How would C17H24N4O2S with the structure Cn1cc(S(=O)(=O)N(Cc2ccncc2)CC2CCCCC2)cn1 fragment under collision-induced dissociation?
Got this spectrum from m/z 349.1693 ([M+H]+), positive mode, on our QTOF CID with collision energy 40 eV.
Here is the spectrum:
S, > 30 %: 121.077 [C7H9N2+] 203.155 [C13H19N2+]
M, 5–30 %: 80.050 [C5H6N+] 93.059 [C6H7N+] 107.061 [C6H7N2+] 108.069 [C6H8N2+] 119.062 [C7H7N2+] 120.069 [C7H8N2+] 124.113 [C8H14N+]
W, ≤ 5 %: 95.086 [C7H11+]
